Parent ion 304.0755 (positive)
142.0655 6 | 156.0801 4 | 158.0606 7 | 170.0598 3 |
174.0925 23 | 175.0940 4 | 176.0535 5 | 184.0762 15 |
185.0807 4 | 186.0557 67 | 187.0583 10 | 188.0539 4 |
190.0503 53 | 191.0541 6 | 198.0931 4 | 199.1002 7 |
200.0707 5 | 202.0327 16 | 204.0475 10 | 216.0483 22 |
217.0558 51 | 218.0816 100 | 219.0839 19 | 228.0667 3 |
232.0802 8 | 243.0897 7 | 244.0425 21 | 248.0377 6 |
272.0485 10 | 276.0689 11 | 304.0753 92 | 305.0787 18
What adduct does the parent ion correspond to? [M+H]+. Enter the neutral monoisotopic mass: 303.0678. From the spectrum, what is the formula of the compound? C14H13N3O3S. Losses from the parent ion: CH4O (methanol) to 272.0485. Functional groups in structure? ester, amide, methoxy, benzene ring. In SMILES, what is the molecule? COC(=O)c1cccc2c1CCCN2C(=O)c1cnns1. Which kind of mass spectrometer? Bruker timsTOF Pro 2. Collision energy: 20 eV. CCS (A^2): 170.1.
